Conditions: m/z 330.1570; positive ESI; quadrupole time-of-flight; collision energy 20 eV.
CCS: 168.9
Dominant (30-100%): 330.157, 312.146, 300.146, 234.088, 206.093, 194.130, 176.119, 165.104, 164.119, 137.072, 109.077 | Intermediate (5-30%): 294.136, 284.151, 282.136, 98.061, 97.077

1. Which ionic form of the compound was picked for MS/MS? [M+H]+
2. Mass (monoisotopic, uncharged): 329.1488
3. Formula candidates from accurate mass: C16H19N5O3 (+2.8 ppm), C11H25F2N5S2 (-6.7 ppm), C13H23N5O3S (-7.4 ppm), C13H29ClNO4P (-7.7 ppm), C11H17F2N9O (-8.2 ppm); 39 CHNOPSFCl formulas within 10 ppm
4. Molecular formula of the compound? C16H19N5O3
5. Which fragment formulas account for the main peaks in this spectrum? 194.130 C10H16N3O+; 176.119 C10H14N3+; 165.104 C9H13N2O+
6. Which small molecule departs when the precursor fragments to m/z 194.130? C6H4N2O2
7. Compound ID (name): (2R,3S)-2-(1,5-dimethyl-1H-pyrazol-4-yl)-N-{[3-(furan-2-yl)-1,2,4-oxadiazol-5-yl]methyl}oxolan-3-amine
8. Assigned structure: n1oc(CNC2CCOC2c2cnn(C)c2C)nc1-c1ccco1
